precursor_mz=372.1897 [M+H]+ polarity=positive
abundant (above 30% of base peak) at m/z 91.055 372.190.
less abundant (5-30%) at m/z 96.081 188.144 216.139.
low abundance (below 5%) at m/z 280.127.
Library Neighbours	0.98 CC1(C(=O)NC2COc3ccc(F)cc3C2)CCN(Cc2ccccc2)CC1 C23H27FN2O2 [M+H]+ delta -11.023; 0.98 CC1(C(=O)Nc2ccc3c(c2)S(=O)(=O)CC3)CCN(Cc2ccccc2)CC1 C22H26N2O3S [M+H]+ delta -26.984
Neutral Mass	371.1821
Formula	C18H24F3N3O2
Precursor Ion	C18H25F3N3O2+
Neutral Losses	C7H8 (toluene) to 280.127
Smiles	CC1(C(=O)NCC(=O)NCC(F)(F)F)CCN(Cc2ccccc2)CC1
Name	2-[(1-benzyl-4-methylpiperidin-4-yl)formamido]-N-(2,2,2-trifluoroethyl)acetamide
Instrument	Bruker timsTOF Pro 2
Collision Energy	20/40/60 eV combined
Ccs	185.6
